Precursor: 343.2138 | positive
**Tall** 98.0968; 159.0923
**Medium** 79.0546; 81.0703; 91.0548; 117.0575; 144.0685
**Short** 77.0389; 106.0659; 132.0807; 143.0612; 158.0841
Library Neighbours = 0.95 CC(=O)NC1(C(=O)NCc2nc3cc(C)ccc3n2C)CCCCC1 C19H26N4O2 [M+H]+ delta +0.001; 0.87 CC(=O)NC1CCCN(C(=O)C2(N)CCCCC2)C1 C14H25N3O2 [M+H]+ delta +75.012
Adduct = [M+NH4]+
Formula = C19H23N3O2
Precursor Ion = C19H27N4O2+
Smiles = CN1CCC2(CCN(Cc3cc(-c4ccccc4)on3)CC2)C1=O
Instrument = Bruker timsTOF Pro 2
Collision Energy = 60 eV
Ccs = 185.4
